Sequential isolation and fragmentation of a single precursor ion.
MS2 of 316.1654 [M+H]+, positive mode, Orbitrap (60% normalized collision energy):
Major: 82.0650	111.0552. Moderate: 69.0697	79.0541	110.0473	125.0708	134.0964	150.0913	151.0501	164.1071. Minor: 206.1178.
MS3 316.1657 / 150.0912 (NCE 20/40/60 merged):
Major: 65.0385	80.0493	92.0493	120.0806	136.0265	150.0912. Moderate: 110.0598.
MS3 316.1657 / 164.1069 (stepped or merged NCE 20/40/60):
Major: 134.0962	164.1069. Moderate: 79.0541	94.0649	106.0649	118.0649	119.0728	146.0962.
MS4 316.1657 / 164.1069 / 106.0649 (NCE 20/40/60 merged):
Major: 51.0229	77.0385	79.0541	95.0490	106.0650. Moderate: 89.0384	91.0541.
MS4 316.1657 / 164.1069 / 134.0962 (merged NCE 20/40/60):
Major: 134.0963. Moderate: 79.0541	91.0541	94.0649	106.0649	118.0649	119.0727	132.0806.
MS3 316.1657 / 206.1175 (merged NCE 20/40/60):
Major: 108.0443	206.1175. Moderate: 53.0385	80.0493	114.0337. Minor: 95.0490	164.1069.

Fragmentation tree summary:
C17H22N3O3+, minus C8H10N2O2 gives C9H12NO+
C17H22N3O3+, minus C7H8N2O2 gives C10H14NO+, minus C3H6O gives C7H8N+
C17H22N3O3+, minus C7H8N2O2 gives C10H14NO+, minus CH2O gives C9H12N+
- Neutral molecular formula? C17H21N3O3
- Structure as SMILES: COc1ncccc1NC(=O)CC1(n2cccc2)CCOCC1
- Identify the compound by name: EiM08-38832
